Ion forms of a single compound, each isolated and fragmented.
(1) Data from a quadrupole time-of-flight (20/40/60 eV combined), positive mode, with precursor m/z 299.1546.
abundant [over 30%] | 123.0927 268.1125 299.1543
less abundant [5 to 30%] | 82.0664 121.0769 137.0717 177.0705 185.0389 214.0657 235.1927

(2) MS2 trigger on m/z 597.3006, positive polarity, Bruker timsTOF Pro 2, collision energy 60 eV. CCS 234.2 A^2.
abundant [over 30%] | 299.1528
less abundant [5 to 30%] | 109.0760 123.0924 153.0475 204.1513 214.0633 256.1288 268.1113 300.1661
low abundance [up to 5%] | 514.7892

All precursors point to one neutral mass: 298.1473 from 299.1546 as [M+H]+; 298.1467 from 597.3006 as [2M+H]+.
Question: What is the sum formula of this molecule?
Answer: C13H22N4O2S
Question: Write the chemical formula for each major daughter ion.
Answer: from the [2M+H]+ precursor, 299.1528 C13H23N4O2S+; 268.1113 C12H18N3O2S+; 214.0633 C8H12N3O2S+; 123.0924 C7H11N2+; 109.0760 C6H9N2+
Question: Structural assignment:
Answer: CNCC1CCCN1S(=O)(=O)c1cn2c(n1)CCCC2
